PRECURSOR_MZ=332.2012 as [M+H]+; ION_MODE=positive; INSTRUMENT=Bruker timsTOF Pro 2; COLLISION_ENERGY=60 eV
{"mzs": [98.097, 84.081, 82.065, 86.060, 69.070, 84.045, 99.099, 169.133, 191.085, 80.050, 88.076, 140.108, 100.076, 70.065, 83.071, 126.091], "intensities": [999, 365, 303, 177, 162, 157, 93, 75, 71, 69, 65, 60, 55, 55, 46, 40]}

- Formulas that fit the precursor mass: C10H24F3N7O2 (-1.3 ppm), C15H26F5NO (+1.4 ppm), C15H29N3O3S (+2.9 ppm), C15H26FN3O4 (+9.6 ppm); 22 CHNOPSFCl formulas within 10 ppm
- MolecularFormula: C15H29N3O3S
- Output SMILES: CC1CCN(S(=O)(=O)N2CCC(N3CCOCC3)CC2)CC1
